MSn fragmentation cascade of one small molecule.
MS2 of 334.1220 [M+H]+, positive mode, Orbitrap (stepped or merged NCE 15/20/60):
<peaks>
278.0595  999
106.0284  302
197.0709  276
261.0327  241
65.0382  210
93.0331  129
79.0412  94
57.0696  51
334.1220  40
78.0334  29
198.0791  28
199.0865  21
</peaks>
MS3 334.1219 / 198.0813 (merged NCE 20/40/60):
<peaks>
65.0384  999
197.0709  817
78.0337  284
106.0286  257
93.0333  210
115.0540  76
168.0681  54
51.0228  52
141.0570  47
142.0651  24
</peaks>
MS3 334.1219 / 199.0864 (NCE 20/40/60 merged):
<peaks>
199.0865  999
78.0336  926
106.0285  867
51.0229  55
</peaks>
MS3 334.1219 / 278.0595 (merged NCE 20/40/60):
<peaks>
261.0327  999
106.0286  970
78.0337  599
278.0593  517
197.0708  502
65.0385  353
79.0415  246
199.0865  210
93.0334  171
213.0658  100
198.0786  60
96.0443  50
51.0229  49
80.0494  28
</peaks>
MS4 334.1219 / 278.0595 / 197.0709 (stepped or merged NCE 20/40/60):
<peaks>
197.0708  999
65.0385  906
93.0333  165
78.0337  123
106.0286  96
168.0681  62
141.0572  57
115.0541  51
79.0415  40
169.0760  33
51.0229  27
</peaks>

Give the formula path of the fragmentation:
C16H20N3O3S+, minus C7H6NO2 gives C9H14N2OS+
C16H20N3O3S+, minus C4H9NO2S gives C12H11N2O+
C16H20N3O3S+, minus C4H8 gives C12H12N3O3S+, minus H3NO2S gives C12H9N2O+
- Neutral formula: C16H19N3O3S
- Tentative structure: CC(C)(C)NS(=O)(=O)c1ccc(NC(=O)c2ccncc2)cc1
